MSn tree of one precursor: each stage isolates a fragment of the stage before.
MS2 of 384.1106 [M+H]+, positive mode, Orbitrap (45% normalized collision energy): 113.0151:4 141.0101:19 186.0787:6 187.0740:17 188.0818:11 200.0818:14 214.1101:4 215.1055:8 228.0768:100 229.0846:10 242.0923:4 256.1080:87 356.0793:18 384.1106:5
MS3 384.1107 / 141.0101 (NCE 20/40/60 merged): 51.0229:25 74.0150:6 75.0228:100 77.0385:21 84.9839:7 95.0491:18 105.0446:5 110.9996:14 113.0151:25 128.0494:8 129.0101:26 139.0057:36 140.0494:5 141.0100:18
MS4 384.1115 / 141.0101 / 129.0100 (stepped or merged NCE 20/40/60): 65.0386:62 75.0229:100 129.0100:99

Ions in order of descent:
C20H19ClN3O3+, minus C13H13N3O2 gives C7H6ClO+, minus C gives C6H6ClO+
Empirical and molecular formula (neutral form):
C20H18ClN3O3
Deduced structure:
CCOc1ccc(-c2cccc(NC(=O)COc3ccc(Cl)cc3)c2)nn1
